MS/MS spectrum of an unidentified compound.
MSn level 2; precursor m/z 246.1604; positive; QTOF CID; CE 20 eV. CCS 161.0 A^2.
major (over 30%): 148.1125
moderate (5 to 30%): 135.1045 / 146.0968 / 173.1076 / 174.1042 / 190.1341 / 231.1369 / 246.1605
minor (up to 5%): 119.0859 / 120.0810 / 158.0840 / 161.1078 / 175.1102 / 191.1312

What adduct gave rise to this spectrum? [M+H]+
What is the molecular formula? C14H19N3O
What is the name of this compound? N-[(5-ethyl-1,2,4-oxadiazol-3-yl)methyl]-2,4,6-trimethylaniline
Proposed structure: CCc1nc(CNc2c(C)cc(C)cc2C)no1
